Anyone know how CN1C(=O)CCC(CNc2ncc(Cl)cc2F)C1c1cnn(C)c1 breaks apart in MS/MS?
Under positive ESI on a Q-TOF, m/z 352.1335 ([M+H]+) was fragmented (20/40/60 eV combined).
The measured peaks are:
n           MZ          intensity % label
1           80.0505     3
2           94.0658     6
3           95.0615     4
4           121.0767    36
5           129.9862    3           C5H2ClFN+
6           133.0767    29
7           135.0924    3
8           147.0922    3           C9H11N2+
9           149.1079    3           C9H13N2+
10          159.0126    16          C6H5ClFN2+
11          163.0872    15          C9H11N2O+
12          175.0873    5           C10H11N2O+
13          194.1296    100         C10H16N3O+
14          206.1294    33          C11H16N3O+
